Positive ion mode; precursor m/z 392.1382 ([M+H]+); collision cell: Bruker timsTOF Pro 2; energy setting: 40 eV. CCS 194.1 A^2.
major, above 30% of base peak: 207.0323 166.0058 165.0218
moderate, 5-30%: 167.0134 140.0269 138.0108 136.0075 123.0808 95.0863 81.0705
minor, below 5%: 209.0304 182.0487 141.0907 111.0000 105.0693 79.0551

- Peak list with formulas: 207.0323 C10H8ClN2O+; 166.0058 C8H5ClNO+; 165.0218 C8H6ClN2+
- How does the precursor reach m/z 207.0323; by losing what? C9H15NO3
- What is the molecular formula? C19H22ClN3O4
- Candidate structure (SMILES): Cc1nc(C(NC(=O)CC2CCC(C(=O)O)CC2)c2ccc(Cl)cc2)no1
- State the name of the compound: 4-({[(4-chlorophenyl)(5-methyl-1,2,4-oxadiazol-3-yl)methyl]carbamoyl}methyl)cyclohexane-1-carboxylic acid
